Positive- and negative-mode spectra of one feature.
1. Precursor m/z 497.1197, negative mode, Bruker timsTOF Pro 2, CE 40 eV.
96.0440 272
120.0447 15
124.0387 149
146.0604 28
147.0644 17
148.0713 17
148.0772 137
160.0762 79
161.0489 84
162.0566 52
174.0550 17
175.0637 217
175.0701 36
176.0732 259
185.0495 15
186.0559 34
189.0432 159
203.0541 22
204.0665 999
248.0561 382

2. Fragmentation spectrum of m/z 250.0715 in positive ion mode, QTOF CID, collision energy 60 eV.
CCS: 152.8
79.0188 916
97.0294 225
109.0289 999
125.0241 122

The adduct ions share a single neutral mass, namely 249.0635 from 497.1197 as [2M-H]-; 249.0642 from 250.0715 as [M+H]+.
Identify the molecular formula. C12H11NO5. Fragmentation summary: from the [2M-H]- precursor, 248.0561 C12H10NO5-, 204.0665 C11H10NO3-, 176.0732 C10H10NO2-, 175.0637 C10H9NO2-, 96.0440 C5H6NO-. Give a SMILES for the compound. Cc1occc1C(=O)NCc1ccc(C(=O)O)o1.
